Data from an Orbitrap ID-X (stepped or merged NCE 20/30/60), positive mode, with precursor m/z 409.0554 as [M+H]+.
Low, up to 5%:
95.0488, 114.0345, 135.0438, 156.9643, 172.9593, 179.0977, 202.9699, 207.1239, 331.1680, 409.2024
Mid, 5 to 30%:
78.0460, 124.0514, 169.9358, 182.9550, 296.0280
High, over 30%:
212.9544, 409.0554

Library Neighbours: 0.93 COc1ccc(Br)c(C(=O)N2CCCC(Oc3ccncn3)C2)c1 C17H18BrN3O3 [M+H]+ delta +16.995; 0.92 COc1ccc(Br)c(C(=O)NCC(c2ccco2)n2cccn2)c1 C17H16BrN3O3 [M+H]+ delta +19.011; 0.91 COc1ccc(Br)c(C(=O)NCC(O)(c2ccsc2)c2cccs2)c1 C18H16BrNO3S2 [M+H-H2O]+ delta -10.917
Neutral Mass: 408.0485
Formula: C18H18BrFN2O3
Rdbe: 10
Smiles: COc1ccc(Br)c(C(=O)N2CCC(COc3ccc(F)cn3)C2)c1
